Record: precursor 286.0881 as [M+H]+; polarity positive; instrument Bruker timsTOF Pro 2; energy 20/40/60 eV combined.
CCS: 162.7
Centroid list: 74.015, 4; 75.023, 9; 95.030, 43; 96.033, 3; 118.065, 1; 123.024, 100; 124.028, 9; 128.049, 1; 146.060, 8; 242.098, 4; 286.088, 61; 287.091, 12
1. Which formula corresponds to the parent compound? C16H12FNO3
2. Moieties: carboxylic acid, amide, benzene ring, aryl fluoride
3. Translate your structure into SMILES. O=C(O)c1ccc2c(c1)CCN2C(=O)c1ccccc1F
